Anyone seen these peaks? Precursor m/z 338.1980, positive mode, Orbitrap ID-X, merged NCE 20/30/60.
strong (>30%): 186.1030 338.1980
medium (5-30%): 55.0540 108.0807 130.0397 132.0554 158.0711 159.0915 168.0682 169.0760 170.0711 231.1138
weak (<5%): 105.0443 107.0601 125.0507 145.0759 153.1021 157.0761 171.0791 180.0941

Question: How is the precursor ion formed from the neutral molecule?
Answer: [M+H]+
Question: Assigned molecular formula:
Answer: C19H23N5O
Question: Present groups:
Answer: nitrile, pyridine, pyrrolidine
Question: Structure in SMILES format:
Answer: O(CC1CCN(c2cccnc2C#N)C1)c1ccc(C(C)(C)C)nn1
